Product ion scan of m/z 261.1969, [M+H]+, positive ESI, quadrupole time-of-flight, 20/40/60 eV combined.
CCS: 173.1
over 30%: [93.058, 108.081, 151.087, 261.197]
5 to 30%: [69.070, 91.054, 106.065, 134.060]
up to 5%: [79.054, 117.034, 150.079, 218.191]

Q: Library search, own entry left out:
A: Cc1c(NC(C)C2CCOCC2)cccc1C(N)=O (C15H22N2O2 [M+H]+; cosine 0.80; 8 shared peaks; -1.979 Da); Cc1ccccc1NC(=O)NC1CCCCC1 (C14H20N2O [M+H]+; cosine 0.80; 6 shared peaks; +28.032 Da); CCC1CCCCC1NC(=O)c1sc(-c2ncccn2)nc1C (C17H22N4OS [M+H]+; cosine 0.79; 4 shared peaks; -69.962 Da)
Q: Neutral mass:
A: 260.1889
Q: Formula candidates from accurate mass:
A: C16H24N2O (+2.9 ppm), C14H29O2P (-3.4 ppm), C15H29ClO (-4.1 ppm), C9H21FN8 (+8.8 ppm); 5 CHNOPSFCl formulas within 10 ppm
Q: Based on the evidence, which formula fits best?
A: C16H24N2O
Q: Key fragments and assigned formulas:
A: 218.191 C15H24N+; 151.087 C8H11N2O+; 134.060 C8H8NO+; 108.081 C7H10N+; 106.065 C7H8N+; 93.058 C6H7N+; 91.054 C7H7+; 69.070 C5H9+
Q: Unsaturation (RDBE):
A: 6
Q: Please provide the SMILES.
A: Cc1ccc(C(N)=O)cc1NCCCC1CCCC1
